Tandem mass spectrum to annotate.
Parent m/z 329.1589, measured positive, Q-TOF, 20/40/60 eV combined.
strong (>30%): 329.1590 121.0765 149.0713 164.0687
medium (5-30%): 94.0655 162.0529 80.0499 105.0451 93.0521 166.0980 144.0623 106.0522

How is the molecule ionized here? [M+H]+. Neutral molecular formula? C15H19F3N4O. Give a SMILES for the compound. Cn1ncc(C2CC2)c1C(=O)NCC12CNCC1(C(F)(F)F)C2.
